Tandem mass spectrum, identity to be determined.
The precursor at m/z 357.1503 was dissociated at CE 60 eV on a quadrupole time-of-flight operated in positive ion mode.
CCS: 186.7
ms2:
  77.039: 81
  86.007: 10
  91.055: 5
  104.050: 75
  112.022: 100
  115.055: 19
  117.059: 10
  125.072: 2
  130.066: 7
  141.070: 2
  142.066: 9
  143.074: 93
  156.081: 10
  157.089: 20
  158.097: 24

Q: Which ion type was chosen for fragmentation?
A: [M+H]+
Q: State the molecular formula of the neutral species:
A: C17H20N6OS
Q: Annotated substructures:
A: urea; benzene ring; thiazole
Q: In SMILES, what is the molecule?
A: CC(NC(=O)NC(C)(C)c1cn(-c2ccccc2)nn1)c1nccs1
